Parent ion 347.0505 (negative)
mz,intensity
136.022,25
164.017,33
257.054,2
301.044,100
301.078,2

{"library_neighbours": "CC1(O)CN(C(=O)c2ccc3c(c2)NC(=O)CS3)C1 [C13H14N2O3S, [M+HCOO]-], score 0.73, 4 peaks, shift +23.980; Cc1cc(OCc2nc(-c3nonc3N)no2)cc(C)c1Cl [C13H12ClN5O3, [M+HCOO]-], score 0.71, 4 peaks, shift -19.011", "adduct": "[M+HCOO]-", "neutral_mass": "302.0525", "formula": "C15H11FN2O2S", "fragments": "301.044 C15H10FN2O2S-", "name": "N-(3-fluorophenyl)-2-(2-oxo-1,3-benzothiazol-3(2H)-yl)acetamide", "smiles": "O=C(Cn1c(=O)sc2ccccc21)Nc1cccc(F)c1", "instrument": "Orbitrap ID-X", "collision_energy": "20% (normalized)"}
